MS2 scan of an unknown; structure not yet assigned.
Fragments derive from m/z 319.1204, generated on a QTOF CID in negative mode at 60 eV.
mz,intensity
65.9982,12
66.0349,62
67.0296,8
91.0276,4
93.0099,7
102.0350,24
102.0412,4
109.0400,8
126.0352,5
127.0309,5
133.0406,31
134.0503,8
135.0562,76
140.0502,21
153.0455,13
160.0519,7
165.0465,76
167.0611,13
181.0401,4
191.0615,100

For [M-H]- the neutral molecule weighs 319.1204 + 1.0073 = 320.1277.
Even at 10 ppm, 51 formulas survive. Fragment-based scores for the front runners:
C9H18FN8O2P +0.7 ppm, 99%
C18H16N4O2 +1.1 ppm, 97%
C10H20N6O4S +3.1 ppm, 91%
C11H13FN10O +5.9 ppm, 98%
Rather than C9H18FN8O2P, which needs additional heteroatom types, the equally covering C18H16N4O2 is selected (+1.1 ppm, RDBE 13).
Proposed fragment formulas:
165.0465 C11H5N2-, loss of C7H10N2O2
135.0562 C7H7N2O-, loss of C11H8N2O
133.0406 C7H5N2O-, loss of C11H10N2O
102.0350 C7H4N-, loss of C11H11N3O2
66.0349 C4H4N-, loss of C14H11N3O2
Substructure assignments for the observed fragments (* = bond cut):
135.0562 *c1cc(=O)[nH]c(C2CC2)n1
133.0406 *c1cc(=O)[nH]c(C2CC2)n1
102.0350 *c1cccc(C#N)c1
Candidate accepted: c1cc(C#N)cc(C2(NC(=O)c3cc(=O)[nH]c(C4CC4)n3)CC2)c1, C18H16N4O2.
